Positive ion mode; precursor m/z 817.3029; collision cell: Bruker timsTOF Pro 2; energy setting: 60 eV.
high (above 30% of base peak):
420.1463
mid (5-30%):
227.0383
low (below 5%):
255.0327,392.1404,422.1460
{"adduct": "[2M+Na]+", "neutral_mass": "397.1572", "formula": "C20H23N5O2S", "smiles": "CCOc1ccc(-c2nc(C(=O)N3CCCC(Cn4ccnn4)C3)cs2)cc1", "name": "1-[2-(4-ethoxyphenyl)-1,3-thiazole-4-carbonyl]-3-[(1H-1,2,3-triazol-1-yl)methyl]piperidine"}
